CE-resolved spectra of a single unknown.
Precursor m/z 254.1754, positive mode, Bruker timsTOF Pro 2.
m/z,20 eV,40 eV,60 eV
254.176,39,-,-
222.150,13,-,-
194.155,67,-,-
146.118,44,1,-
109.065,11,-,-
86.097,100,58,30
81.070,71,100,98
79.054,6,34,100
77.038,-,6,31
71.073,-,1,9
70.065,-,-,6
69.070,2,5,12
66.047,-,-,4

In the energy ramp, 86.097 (C5H12N+) starts as the base peak and 79.054 (C6H7+) ends as it.
adduct: [M+H]+
formula: C14H23NO3
smiles: COC(=O)C(NC(=O)C1CC=CCC1)C(C)(C)C
